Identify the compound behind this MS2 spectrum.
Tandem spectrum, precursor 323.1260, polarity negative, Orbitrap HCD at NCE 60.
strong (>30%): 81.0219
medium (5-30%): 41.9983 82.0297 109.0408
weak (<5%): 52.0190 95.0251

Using [M-H]-, the arithmetic 323.1260 + 1.0073 gives 324.1333 Da for M.
27 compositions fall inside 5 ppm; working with C16H16N6O2 (-0.6 ppm; RDBE 12).
Identify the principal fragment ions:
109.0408 C5H5N2O-, loss of C11H10N4O
95.0251 C4H3N2O-, loss of C12H12N4O
41.9983 CNO-, loss of C15H15N5O; cyanate
Verdict: Cn1nccc1-c1cncc(CNC(=O)Cn2ncccc2=O)c1 (formula C16H16N6O2).
